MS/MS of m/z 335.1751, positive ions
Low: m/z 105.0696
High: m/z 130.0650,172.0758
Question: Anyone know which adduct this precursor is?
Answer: [M+H]+
Question: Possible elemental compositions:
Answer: C13H23F5N2O2 (-0.4 ppm), C21H22N2O2 (-0.9 ppm), C16H22F4N2O (+3.0 ppm), C8H21F3N8O3 (-3.1 ppm); 19 CHNOPSFCl formulas within 5 ppm
Question: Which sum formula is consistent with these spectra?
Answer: C21H22N2O2
Question: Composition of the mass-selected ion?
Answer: C21H23N2O2+
Question: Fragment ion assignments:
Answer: 172.0758 C11H10NO+, 130.0650 C9H8N+
Question: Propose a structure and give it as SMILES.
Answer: O=C(C)N1C=Cc2ccccc2C1CC(=O)NC(C)c1ccccc1
Question: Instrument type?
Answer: Orbitrap ID-X
Question: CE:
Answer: NCE 20%
